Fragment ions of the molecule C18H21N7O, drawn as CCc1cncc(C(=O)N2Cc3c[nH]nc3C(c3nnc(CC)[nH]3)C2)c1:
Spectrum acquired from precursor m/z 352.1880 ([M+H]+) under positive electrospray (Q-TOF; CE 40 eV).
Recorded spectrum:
> 106.066[6] = C7H8N+
> 119.062[2] = C7H7N2+
> 134.061[9] = C8H8NO+
> 174.104[4]
> 175.099[10] = C9H11N4+
> 185.083[4] = C10H9N4+
> 190.110[4] = C9H12N5+
> 202.110[100] = C10H12N5+
